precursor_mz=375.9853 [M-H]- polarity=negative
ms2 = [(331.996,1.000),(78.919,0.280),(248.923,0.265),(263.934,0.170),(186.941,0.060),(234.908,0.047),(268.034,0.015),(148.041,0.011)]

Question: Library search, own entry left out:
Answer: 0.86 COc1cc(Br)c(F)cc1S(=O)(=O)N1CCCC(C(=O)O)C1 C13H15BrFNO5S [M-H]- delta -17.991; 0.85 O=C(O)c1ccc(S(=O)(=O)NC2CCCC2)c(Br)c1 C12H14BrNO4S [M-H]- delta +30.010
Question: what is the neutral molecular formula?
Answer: C13H16BrNO5S
Question: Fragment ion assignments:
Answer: 331.996 C12H15BrNO3S-; 248.923 C7H6BrO3S-; 78.919 Br-
Question: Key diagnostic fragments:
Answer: 78.919 = bromide
Question: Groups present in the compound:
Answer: carboxylic acid, methoxy, sulfonamide, benzene ring, piperidine, aryl bromide
Question: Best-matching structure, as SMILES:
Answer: COc1cc(Br)cc(S(=O)(=O)N2CCCC(C(=O)O)C2)c1
Question: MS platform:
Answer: Bruker timsTOF Pro 2
Question: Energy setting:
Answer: 40 eV
Question: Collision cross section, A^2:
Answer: 170.4
